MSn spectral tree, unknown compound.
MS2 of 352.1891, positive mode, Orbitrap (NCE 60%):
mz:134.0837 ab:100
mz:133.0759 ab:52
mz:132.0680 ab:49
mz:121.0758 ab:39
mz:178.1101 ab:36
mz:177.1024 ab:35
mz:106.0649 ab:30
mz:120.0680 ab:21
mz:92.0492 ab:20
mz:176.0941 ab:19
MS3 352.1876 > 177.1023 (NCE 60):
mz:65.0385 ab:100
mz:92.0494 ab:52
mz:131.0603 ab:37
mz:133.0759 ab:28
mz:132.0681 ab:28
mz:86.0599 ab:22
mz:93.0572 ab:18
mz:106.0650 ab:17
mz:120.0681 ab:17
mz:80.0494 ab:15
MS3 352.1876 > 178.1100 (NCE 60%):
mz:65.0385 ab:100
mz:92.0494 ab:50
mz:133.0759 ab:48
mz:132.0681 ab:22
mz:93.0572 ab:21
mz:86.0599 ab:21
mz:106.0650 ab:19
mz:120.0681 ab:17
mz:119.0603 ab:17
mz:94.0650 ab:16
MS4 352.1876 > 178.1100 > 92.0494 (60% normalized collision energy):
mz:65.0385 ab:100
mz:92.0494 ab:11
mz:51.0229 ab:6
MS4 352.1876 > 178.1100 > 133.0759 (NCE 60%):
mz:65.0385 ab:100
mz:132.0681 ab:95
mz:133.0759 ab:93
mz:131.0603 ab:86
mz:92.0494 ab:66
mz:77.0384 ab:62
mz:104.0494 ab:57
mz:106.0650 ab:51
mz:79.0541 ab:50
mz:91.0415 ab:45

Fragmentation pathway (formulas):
C18H22N7O+ -(C8H9N5)-> C10H13N2O+
C18H22N7O+ -(C8H8N5)-> C10H14N2O+ -(C4H8NO)-> C6H6N+
C18H22N7O+ -(C8H8N5)-> C10H14N2O+ -(C2H5O)-> C8H9N2+
Question: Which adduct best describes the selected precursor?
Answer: [M+H]+
Question: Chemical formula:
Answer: C18H21N7O
Question: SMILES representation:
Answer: Cc1cnn(-c2cc(NCc3ccnc(N4CCOCC4)c3)ncn2)c1
